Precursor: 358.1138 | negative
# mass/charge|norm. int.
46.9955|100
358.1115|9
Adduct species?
[M+HCOO]-
Possible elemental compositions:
C13H14F3N5O (+1.8 ppm), C10H24ClN5S2 (-1.8 ppm), C10H15F4N5O2 (-1.9 ppm), C10H16ClN9O (-3.3 ppm); 17 CHNOPSFCl formulas within 5 ppm
Formula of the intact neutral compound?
C13H14F3N5O
Which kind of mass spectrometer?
Orbitrap ID-X
Energy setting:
20% (normalized)
